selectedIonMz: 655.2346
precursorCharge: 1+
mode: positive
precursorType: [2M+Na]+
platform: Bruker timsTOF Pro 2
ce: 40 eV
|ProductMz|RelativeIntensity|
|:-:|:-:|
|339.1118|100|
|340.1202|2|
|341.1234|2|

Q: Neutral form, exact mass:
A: 316.1223
Q: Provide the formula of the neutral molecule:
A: C17H17FN2O3
Q: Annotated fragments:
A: 339.1118 C17H17FN2NaO3+
